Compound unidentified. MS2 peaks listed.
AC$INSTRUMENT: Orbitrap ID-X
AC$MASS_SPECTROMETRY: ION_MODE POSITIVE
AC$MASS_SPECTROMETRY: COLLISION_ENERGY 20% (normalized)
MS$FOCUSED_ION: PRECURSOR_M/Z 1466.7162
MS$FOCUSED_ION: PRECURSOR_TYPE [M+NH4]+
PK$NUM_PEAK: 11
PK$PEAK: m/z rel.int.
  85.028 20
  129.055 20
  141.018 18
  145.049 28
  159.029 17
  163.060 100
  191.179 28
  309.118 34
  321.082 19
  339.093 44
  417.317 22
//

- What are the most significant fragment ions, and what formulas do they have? 309.118 C12H21O9+; 163.060 C6H11O5+; 159.029 C6H7O5+; 145.049 C6H9O4+; 141.018 C6H5O4+; 129.055 C6H9O3+; 85.028 C4H5O2+
- Top-ranked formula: C69H108O32
- Sum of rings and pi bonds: 16
- To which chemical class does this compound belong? Lipids and lipid-like molecules > Prenol lipids > Terpene glycosides
- Output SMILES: C1(C(=O)O)OC(OC2CCC3(C)C(CCC4(C)C3CCC35OC(O)C6(C(O)CC43C)C(OC(=O)C(C)=CC)C(OC(=O)C(C)=CC)C(C)(C)CC65)C2(C)C)C(OC2OC(CO)C(O)C(O)C2O)C(OC2OC(CO)C(O)C(O)C2OC2OC(C)C(O)C(O)C2OC2OCC(O)C(O)C2O)C1O
- Anyone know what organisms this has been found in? Maesa japonica
